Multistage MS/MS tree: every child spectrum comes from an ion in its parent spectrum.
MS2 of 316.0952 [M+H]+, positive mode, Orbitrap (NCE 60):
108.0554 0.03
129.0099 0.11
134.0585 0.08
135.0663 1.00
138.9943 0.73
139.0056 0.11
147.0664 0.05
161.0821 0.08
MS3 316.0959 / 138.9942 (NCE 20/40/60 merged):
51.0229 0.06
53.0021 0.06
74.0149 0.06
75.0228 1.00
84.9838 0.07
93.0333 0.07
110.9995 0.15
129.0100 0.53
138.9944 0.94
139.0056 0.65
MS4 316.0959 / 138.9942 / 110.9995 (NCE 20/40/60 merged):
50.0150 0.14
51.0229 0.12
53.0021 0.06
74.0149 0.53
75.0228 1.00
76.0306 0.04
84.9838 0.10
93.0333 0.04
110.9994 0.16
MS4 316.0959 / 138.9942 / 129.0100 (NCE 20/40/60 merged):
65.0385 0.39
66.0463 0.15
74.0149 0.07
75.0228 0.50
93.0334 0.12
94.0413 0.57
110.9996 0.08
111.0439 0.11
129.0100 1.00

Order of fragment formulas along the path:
C15H15ClN5O+, minus C8H11N5 gives C7H4ClO+, minus CO gives C6H4Cl+
Q: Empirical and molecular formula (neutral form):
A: C15H14ClN5O
Q: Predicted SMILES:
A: O=C(NCCCc1cnc2ncnn2c1)c1cccc(Cl)c1
